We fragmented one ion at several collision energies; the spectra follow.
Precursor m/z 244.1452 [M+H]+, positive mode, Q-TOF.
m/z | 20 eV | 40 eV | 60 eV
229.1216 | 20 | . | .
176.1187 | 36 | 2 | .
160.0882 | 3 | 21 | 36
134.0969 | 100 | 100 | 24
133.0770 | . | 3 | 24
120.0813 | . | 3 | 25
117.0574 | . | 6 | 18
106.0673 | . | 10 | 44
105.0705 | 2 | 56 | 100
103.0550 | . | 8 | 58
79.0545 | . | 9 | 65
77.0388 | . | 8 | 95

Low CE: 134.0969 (C9H12N+) most intense. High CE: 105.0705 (C8H9+) most intense.
FRAGMENTS: 229.1216 C13H15N3O+; 176.1187 C10H14N3+; 160.0882 C9H10N3+; 134.0969 C9H12N+; 120.0813 C8H10N+; 117.0574 C8H7N+; 106.0673 C7H8N+; 105.0705 C8H9+
FORMULA: C14H17N3O
SMILES: Cc1cccc(C)c1NCc1noc(C2CC2)n1
